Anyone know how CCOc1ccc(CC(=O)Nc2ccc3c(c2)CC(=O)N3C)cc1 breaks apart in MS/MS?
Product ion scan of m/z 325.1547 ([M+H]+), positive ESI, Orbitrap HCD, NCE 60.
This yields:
peak_mz: 163.0864 162.0786 161.0709 146.0598 135.0915 135.0801 107.0488 106.0648
INTENSITY: 28 3 2 4 14 16 100 3
